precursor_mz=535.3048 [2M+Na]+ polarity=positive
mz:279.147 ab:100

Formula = C16H20N2O
Fragments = 279.147 C16H20N2NaO+
Instrument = Bruker timsTOF Pro 2
Collision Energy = 40 eV
Ccs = 226.5
